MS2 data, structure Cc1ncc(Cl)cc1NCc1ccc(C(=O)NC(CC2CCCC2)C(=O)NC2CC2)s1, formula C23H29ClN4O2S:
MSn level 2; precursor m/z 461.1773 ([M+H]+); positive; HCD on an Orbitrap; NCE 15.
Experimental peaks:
<peaks>
265.0198;24 <C12H10ClN2OS+>
319.1474;70 <C17H23N2O2S+>
376.1243;344 <C19H23ClN3OS+>
404.1191;999 <C20H23ClN3O2S+>
461.1767;137 <C23H30ClN4O2S+>
</peaks>
